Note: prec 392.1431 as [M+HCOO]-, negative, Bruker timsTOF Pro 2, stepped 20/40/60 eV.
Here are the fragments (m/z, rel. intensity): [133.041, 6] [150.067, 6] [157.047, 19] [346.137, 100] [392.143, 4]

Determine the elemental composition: C18H19F2N3O2. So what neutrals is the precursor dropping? CH2O2 (formic acid from the adduct) to 346.137. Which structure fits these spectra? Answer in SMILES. c1cc(CNC(=O)NC2CCCc3cc(OC(F)F)ccc32)ccn1. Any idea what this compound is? 3-[6-(difluoromethoxy)-1,2,3,4-tetrahydronaphthalen-1-yl]-1-[(pyridin-4-yl)methyl]urea.
